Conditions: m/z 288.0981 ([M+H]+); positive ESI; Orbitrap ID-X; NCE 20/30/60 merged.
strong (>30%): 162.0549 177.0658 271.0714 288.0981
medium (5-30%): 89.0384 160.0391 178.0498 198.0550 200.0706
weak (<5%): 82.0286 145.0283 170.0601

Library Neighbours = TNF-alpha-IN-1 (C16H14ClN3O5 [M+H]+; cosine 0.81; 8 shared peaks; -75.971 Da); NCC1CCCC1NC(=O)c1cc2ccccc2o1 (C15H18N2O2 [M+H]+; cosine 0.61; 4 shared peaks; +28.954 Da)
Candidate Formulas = C14H13N3O4 (+0.8 ppm), C7H19ClN5O3P (-2.0 ppm), C7H10F5N7 (-3.3 ppm), C15H9N7 (-3.9 ppm), C11H20ClF2NOS (-4.9 ppm); 16 CHNOPSFCl formulas within 5 ppm
Formula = C14H13N3O4
Fragments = 271.0714 C14H11N2O4+, 200.0706 C12H10NO2+, 198.0550 C12H8NO2+, 177.0658 C9H9N2O2+, 162.0549 C9H8NO2+, 160.0391 C9H6NO2+, 145.0283 C9H5O2+, 89.0384 C7H5+
Groups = imide, primary amine, benzene ring
Smiles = O=C1CCC(N2C(=O)c3cccc(CN)c3C2=O)C(=O)N1
